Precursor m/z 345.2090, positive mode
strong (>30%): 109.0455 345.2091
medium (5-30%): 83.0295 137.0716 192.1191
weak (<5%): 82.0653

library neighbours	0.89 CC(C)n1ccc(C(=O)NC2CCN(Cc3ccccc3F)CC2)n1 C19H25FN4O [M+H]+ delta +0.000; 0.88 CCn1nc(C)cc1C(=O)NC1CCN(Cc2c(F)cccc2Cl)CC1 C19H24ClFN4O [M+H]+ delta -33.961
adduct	[M+H]+
formula	C19H25FN4O
diagnostic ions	109.0455 = fluorobenzyl
smiles	CC(C)c1cc(C(=O)NC2CCN(Cc3ccc(F)cc3)CC2)n[nH]1
instrument	Bruker timsTOF Pro 2
collision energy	20/40/60 eV combined
ccs	187.6
